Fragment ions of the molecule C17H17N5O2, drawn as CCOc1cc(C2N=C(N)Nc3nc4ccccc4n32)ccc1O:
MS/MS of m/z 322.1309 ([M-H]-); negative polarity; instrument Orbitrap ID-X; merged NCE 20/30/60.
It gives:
picco 132.0560 int. 16 C7H6N3-,
picco 135.0319 int. 15,
picco 136.0397 int. 9,
picco 157.0511 int. 100 C8H5N4-,
picco 160.0271 int. 7,
picco 164.0708 int. 18,
picco 189.0660 int. 4 C10H9N2O2-,
picco 322.1298 int. 14 C17H16N5O2-
